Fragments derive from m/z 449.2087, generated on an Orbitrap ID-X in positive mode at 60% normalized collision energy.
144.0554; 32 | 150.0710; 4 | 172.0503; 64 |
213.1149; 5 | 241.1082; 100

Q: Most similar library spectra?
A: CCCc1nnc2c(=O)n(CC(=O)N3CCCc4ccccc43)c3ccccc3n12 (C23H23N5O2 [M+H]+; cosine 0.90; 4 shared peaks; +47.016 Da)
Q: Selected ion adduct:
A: [M+H]+
Q: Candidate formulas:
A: C24H25FN6O2 (-2.0 ppm), C18H30ClFN6O4 (+2.9 ppm), C21H34F2N2O2S2 (-3.5 ppm), C15H32F3N6O2PS (+3.8 ppm); 91 CHNOPSFCl formulas within 5 ppm
Q: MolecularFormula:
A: C24H25FN6O2
Q: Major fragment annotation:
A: 241.1082 C13H13N4O+; 150.0710 C9H9FN+
Q: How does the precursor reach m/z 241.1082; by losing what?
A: C11H13FN2O
Q: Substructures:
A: amide; aniline nitrogen; benzene ring; piperazine; aryl fluoride
Q: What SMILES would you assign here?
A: CC(C)c1nnc2c(=O)n(CC(=O)N3CCN(c4ccc(F)cc4)CC3)c3ccccc3n12
